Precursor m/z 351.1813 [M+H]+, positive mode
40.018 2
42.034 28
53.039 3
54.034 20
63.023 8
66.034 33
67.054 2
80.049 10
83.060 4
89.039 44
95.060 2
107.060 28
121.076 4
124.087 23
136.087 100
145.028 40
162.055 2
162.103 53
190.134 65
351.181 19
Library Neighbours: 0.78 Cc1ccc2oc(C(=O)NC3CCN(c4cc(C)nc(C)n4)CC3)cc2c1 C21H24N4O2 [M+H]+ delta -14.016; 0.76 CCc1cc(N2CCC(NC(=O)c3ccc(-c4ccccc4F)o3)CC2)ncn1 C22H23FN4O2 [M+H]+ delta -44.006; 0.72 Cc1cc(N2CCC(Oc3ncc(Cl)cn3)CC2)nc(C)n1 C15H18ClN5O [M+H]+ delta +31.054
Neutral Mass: 350.1743
Candidate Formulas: C20H22N4O2 (-0.7 ppm), C11H24FN8O2P (-1.0 ppm), C13H27F4N2O2P (-1.7 ppm); 23 CHNOPSFCl formulas within 5 ppm
Formula: C20H22N4O2
Smiles: N1(c2cc(C)nc(C)n2)CCC(NC(=O)c2cc3ccccc3o2)CC1
Instrument: Orbitrap ID-X, MSn scans merged into one pseudo-MS2
Collision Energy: NCE 20/40/45/60 merged
